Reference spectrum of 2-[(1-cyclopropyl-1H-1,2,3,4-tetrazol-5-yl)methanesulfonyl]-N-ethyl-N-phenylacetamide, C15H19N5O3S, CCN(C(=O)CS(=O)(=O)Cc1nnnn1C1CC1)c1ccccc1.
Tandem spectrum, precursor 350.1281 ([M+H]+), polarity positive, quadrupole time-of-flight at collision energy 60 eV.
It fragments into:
m/z, intensité (%), attribution
93.0580, 100, C6H7N+
77.0389, 98, C6H5+
120.0451, 75, C7H6NO+
106.0660, 58, C7H8N+
92.0503, 46, C6H6N+
91.0548, 30, C7H7+
148.0763, 25, C9H10NO+
118.0660, 21, C8H8N+
92.0628, 16, 
162.0919, 14, C10H12NO+
132.0820, 11, C9H10N+
120.0816, 11, C8H10N+
122.0967, 10, C8H12N+
146.0973, 9, C10H12N+
130.0663, 8, C9H8N+
79.0545, 7, C6H7+
Collision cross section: 176.8
